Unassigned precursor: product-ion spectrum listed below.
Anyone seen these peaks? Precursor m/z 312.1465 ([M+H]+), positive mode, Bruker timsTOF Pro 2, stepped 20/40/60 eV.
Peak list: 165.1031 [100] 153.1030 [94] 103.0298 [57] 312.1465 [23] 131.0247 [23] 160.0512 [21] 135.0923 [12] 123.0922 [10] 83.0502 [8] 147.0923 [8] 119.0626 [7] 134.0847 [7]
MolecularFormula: C16H17N5O2
Which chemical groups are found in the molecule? amide, nitrile, pyridine, pyrazole
Identify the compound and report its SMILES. C(=O)(NCC1CCOC1c1ccnn1C)c1ccc(C#N)cn1
